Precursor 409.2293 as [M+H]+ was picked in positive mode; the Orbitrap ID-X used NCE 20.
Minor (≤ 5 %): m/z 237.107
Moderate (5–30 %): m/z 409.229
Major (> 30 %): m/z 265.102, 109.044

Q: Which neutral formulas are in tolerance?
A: C20H32F4N2S (-0.5 ppm), C17H31ClF2N6O (+1.1 ppm), C25H29FN2O2 (+1.8 ppm), C17H30F6N2O2 (+2.1 ppm); 34 CHNOPSFCl formulas within 5 ppm
Q: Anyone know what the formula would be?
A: C25H29FN2O2
Q: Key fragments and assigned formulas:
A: 265.102 C18H14FO+; 109.044 C7H6F+
Q: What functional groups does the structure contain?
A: secondary amine; tertiary amine; benzene ring; morpholine; aryl fluoride
Q: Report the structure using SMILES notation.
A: Fc1ccc(COc2ccc3ccccc3c2CNCCCN2CCOCC2)cc1
